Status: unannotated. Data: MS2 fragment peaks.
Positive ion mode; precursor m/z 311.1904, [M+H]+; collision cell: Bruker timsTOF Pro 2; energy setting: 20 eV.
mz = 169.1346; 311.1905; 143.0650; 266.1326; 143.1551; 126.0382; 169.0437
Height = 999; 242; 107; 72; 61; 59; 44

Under [M+H]+, neutral M equals 311.1904 - 1.0073 = 310.1831 Da.
20 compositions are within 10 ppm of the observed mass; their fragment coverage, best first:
C15H26N4OS +1.3 ppm, 100%
C12H24F2N4O3 +4.8 ppm, 100%
C8H23FN10S +6.2 ppm, 100%
Fragments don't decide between C15H26N4OS and C12H24F2N4O3 here. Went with C15H26N4OS (+1.3 ppm, RDBE 5).
Working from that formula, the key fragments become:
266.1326 C13H20N3OS+, loss of dimethylamine or ethylamine (C2H7N)
169.1346 C9H17N2O+, loss of C6H10N2S
143.1551 C8H19N2+, loss of C7H8N2OS
143.0650 C6H11N2S+, loss of C9H16N2O
126.0382 C6H8NS+, loss of C9H19N3O
The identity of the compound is Cc1csc(C(C)NC(=O)NCC2(N(C)C)CCCC2)n1, formula C15H26N4OS.
